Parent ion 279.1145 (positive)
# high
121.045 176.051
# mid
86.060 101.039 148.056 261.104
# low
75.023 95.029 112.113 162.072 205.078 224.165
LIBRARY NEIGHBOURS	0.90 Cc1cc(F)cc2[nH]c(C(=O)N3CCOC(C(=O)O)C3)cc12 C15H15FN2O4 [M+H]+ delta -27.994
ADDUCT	[M+H]+
NEUTRAL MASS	278.1067
CANDIDATE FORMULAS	C14H15FN2O3 (+2.0 ppm), C13H20ClFO3 (-4.6 ppm), C14H18N2O2S (-6.0 ppm); 29 CHNOPSFCl formulas within 10 ppm
FORMULA	C14H15FN2O3
FRAGMENTS	261.104 C14H14FN2O2+, 176.051 C10H7FNO+, 148.056 C9H7FN+, 86.060 C4H8NO+
SMILES	Cc1cc(F)cc2[nH]c(C(=O)NCC(C)C(=O)O)cc12
INSTRUMENT	Bruker timsTOF Pro 2
COLLISION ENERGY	stepped 20/40/60 eV
CCS	164.4
